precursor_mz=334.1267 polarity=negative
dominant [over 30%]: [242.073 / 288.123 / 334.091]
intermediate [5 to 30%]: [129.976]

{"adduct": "[M+HCOO]-", "formula": "C12H15N7O2", "precursor_ion": "C13H16N7O4-", "instrument": "Orbitrap ID-X", "collision_energy": "20% (normalized)"}
